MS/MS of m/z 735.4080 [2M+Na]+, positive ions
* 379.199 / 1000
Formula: C21H28N2O3
Fragments: 379.199 C21H28N2NaO3+
Instrument: Bruker timsTOF Pro 2
Collision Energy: stepped 20/40/60 eV
Ccs: 264.8
